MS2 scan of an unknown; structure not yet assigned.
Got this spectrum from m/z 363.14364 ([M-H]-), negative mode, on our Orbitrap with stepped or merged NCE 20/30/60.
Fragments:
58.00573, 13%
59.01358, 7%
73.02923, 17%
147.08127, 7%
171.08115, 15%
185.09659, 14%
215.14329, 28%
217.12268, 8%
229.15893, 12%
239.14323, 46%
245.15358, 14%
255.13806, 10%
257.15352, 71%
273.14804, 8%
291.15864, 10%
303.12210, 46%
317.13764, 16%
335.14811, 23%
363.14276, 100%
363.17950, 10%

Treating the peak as [M-H]- leaves a neutral of 363.14364 + 1.0073 = 364.1509 Da.
Q: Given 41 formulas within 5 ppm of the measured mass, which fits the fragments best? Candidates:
C11H27F2N4O3PS -0.1 ppm, 98%
C20H25FO3S +0.2 ppm, 97%
C12H27ClF2N4O2S -0.6 ppm, 96%
C19H24O7 -3.5 ppm, 100%
C10H26FN4O7P -3.8 ppm, 98%
Tied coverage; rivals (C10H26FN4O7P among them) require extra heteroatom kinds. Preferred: C19H24O7, -3.5 ppm, RDBE 8.
Top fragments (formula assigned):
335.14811 C18H23O6-, loss of carbon monoxide (CO)
317.13764 C18H21O5-, loss of formic acid (or H2O + CO) (CH2O2)
303.12210 C17H19O5-, loss of C2H4O2
257.15352 C17H21O2-, loss of C2H2O5
239.14323 C17H19O-, loss of C2H4O6
215.14329 C15H19O-, loss of C4H4O6
73.02923 C3H5O2-, loss of C16H18O5
Substructures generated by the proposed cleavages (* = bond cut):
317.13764 *C1C2C3(C)C(=O)OC2(C(O)C(O)C3O)C2CCC3CC12CC3=C
Result: Gibberellin A79 | C19H24O7 | C1(=O)OC23C(O)C(O)C(O)C1(C)C2C(C(=O)O)C12CC(=C)C(CCC13)C2
Compound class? Diterpenoids
